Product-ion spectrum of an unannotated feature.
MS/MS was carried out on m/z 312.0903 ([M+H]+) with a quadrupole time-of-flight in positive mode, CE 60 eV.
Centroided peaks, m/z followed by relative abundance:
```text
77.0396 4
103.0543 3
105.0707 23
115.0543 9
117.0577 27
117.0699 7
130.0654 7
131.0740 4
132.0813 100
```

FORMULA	C14H17NO5S
GROUPS	carboxylic acid, amide, sulfone, benzene ring
SMILES	CC(C(=O)N1CCc2ccccc2C1C(=O)O)S(C)(=O)=O
